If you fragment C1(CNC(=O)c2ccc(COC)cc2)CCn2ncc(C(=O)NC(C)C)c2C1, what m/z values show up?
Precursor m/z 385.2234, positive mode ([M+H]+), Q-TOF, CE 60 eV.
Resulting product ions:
**dominant [>30%]** 89.0389 [C7H5+],117.0703,149.0603 [C9H9O2+],161.0715 [C9H9N2O+]
**intermediate [5-30%]** 77.0391 [C6H5+],91.0546 [C7H7+],106.0654 [C7H8N+],116.0497 [C8H6N+],120.0812 [C8H10N+],130.0654 [C9H8N+],133.0759 [C8H9N2+],276.1130 [C17H14N3O+]
CCS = 197.9
